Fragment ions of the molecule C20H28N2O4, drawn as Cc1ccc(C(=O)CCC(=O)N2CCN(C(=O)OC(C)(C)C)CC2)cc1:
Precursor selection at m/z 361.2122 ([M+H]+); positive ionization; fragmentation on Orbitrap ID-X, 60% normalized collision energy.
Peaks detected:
- s [30-100%]: 119.049; 175.075; 147.080
- m [5-30%]: 129.070; 131.085; 119.085
- w [0-5%]: 87.091; 91.054
